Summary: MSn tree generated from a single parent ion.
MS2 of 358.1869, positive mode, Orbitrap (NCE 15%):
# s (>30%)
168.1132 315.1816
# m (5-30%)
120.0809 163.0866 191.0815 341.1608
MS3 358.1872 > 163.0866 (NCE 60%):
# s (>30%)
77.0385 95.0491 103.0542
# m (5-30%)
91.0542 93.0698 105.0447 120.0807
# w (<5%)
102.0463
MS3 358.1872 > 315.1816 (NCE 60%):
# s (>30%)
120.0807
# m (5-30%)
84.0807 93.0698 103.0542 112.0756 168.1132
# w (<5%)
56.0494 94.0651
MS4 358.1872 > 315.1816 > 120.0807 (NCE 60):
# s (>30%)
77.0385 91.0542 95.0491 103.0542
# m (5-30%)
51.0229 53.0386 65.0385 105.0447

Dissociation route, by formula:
C18H24N5O3+ -(C9H13N3O2)-> C9H11N2O+
C18H24N5O3+ -(CHNO)-> C17H23N4O2+ -(C9H13N3O2)-> C8H10N+
ADDUCT: [M+H]+
FORMULA: C18H23N5O3
SMILES: Cc1noc(C2CCN(C(=O)C(Cc3ccccc3)NC(N)=O)CC2)n1
